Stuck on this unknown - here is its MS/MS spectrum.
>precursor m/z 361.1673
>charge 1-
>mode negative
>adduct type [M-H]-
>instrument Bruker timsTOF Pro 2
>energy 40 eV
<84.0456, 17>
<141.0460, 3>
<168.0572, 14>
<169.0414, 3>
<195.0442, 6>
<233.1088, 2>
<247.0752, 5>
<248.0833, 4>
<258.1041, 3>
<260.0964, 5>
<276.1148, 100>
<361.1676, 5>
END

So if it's [M-H]-, the molecule itself is 361.1673 + 1.0073 = 362.1746 Da.
Tolerance 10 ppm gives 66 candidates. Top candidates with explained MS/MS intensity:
C14H27F4N2O2P -0.1 ppm, 93%
C12H24FN8O2P +0.5 ppm, 92%
C15H27ClF4N2O -0.6 ppm, 86%
C21H22N4O2 +0.8 ppm, 100%
C14H19FN10O +5.1 ppm, 100%
Fragment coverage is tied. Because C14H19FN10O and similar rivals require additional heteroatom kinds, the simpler C21H22N4O2 is chosen (+0.8 ppm; RDBE 13).
Assigned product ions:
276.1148 C17H14N3O-, loss of C4H7NO
260.0964 C17H12N2O-, loss of C4H9N2O
248.0833 C15H10N3O-, loss of C6H11NO
168.0572 C10H6N3-, loss of C11H15NO2
84.0456 C4H6NO-, loss of C17H15N3O
Rough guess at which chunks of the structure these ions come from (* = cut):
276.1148 *C1CCCCC1C(=O)Nc1cc(C#N)c2ccccc2n1
248.0833 *CCCC(*)C(=O)Nc1cc(C#N)c2ccccc2n1
168.0572 *Nc1cc(C#N)c2ccccc2n1
84.0456 *N1CCCC1=O
Structure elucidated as N#Cc1cc(NC(=O)C2CCCCC2N2CCCC2=O)nc2ccccc12; its formula is C21H22N4O2.
